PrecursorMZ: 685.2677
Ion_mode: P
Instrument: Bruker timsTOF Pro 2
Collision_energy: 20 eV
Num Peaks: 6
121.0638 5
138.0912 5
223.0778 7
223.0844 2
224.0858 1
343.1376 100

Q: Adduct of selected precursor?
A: [2M+H]+
Q: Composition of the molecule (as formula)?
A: C15H17F3N4O2
Q: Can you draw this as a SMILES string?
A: Cn1cc(CNC(=O)NC2CCCc3occc32)c(C(F)(F)F)n1
